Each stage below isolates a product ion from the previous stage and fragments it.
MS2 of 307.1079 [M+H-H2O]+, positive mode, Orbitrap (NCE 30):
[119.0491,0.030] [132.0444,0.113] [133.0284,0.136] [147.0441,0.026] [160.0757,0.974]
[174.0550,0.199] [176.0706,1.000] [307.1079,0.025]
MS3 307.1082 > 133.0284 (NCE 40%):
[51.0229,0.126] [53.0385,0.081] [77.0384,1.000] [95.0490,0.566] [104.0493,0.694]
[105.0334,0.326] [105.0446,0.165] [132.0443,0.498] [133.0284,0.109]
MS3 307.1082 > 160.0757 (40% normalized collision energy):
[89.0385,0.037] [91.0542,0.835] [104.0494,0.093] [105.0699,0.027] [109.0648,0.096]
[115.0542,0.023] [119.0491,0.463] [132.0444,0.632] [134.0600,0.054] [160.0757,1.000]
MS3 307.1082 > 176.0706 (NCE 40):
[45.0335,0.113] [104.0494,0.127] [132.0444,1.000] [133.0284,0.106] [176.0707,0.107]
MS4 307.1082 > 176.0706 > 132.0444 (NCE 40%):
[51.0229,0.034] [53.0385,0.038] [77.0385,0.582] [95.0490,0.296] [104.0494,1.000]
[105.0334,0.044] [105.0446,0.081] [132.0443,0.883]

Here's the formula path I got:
C18H15N2O3+ -(C10H10N2O)-> C8H5O2+
C18H15N2O3+ -(C8H5NO2)-> C10H10NO+
C18H15N2O3+ -(C8H5NO)-> C10H10NO2+ -(C2H4O)-> C8H6NO+
Composition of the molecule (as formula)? C18H16N2O4. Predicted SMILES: O=C1c2ccccc2C(O)N1CCN1C(=O)c2ccccc2C1O.
